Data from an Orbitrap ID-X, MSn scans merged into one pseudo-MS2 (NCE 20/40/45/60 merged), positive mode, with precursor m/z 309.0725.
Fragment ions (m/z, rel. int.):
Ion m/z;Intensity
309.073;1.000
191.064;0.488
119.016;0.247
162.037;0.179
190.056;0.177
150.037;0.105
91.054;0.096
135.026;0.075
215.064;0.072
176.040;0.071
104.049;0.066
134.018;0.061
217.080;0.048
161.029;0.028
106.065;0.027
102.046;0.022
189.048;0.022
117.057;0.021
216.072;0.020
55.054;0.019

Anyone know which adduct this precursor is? [M+H]+
Neutral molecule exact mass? 308.0653
Calculated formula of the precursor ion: C14H17N2O2S2+
Peak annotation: 217.080 C12H13N2S+; 215.064 C12H11N2S+; 191.064 C10H11N2S+; 190.056 C10H10N2S+; 176.040 C9H8N2S+; 162.037 C9H8NS+; 150.037 C8H8NS+; 119.016 C4H7O2S+
Note: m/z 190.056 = C10H10N2S+
Lost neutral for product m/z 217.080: C2H4O2S
Top-ranked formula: C14H16N2O2S2
How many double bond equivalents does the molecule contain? 8
Based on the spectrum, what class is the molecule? Organonitrogen compounds / Amines
Anyone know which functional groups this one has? sulfone; benzene ring; thiazole
Structure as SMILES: CN(c1nc(-c2ccccc2)cs1)C1CCS(=O)(=O)C1
